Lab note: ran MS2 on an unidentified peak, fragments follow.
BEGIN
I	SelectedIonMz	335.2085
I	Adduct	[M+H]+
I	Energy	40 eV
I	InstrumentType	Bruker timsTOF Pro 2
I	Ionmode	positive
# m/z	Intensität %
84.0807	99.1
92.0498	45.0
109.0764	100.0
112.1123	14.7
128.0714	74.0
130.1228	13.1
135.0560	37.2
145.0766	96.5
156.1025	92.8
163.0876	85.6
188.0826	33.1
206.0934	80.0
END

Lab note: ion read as [M+H]+, so M = 335.2085 - 1.0073 = 334.2012 Da.
20 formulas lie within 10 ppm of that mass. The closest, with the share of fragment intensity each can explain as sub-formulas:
C10H26N10OS +0.1 ppm, 58%
C17H26N4O3 +2.2 ppm, 100%
C22H26N2O -9.8 ppm, 64%
Peak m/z 156.1025 is consistent with C8H14NO2+, a subformula of C17H26N4O3 but not of C22H26N2O.
Given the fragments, C17H26N4O3 is the most plausible formula (+2.2 ppm; RDBE 7).
Peak-by-peak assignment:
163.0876 C9H11N2O+, loss of C8H16N2O2
156.1025 C8H14NO2+, loss of C9H13N3O
145.0766 C9H9N2+, loss of C8H18N2O3
109.0764 C6H9N2+, loss of C11H18N2O3
84.0807 C5H10N+, loss of C12H17N3O3; tetrahydropyridinium (piperidine type)
Substructures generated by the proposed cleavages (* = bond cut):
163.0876 *CCC(=O)Nc1ccc(C)cn1
156.1025 *C(=O)N1CCCC(OCC)C1
109.0764 *Nc1ccc(C)cn1
84.0807 *C1CCCN(*)C1
Matched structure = 3-[(3-ethoxypiperidine-1-carbonyl)amino]-N-(5-methylpyridin-2-yl)propanamide, C17H26N4O3, CCOC1CCCN(C(=O)NCCC(=O)Nc2ccc(C)cn2)C1
